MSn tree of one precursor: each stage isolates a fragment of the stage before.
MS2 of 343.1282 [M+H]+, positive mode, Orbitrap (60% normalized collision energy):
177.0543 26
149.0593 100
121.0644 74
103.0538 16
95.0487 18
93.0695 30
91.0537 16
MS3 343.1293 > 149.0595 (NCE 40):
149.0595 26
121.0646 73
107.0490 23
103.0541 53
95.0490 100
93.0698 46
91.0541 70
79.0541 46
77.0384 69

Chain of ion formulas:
C18H19N2O5+ -(C9H10N2O3)-> C9H9O2+
{"formula": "C18H18N2O5", "smiles": "O=C(NC(C(=O)O)c1ccc2c(c1)CCO2)c1noc2c1CCCC2"}
